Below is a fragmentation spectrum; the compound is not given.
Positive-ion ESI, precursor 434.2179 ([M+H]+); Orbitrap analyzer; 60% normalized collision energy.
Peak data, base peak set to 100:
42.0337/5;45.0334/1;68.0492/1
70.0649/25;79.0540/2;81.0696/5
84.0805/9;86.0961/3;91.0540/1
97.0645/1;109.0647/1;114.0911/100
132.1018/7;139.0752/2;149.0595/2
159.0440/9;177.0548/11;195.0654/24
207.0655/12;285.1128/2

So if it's [M+H]+, the molecule itself is 434.2179 - 1.0073 = 433.2106 Da.
Accurate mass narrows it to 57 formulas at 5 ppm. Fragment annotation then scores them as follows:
C16H31N7O5S -0.3 ppm, 96%
C23H31NO7 +1.3 ppm, 100%
C16H29ClFN9O2 -2.4 ppm, 96%
C17H33ClN7O2P -3.6 ppm, 96%
C17H32N5O6P +3.7 ppm, 95%
Fragment-based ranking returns C23H31NO7; error = +1.3 ppm, RDBE = 9.
Given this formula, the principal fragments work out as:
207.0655 C11H11O4+, loss of C12H21NO3
195.0654 C10H11O4+, loss of C13H21NO3
177.0548 C10H9O3+, loss of C13H23NO4
159.0440 C10H7O2+, loss of C13H25NO5
114.0911 C6H12NO+, loss of C17H20O6
84.0805 C5H10N+, loss of C18H22O7
70.0649 C4H8N+, loss of C19H24O7
Possible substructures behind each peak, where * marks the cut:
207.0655 *Cc1c(O)c2c(c(C)c1OC)COC2=O
195.0654 *c1c(O)c2c(c(C)c1OC)COC2=O
114.0911 *CCN1CCOCC1
Which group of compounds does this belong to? Isocoumarans / Isobenzofuranones
Which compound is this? mycophenolate mofetil, C23H31NO7, SMILES COc1c(C)c2c(c(O)c1CC=C(C)CCC(=O)OCCN1CCOCC1)C(=O)OC2.
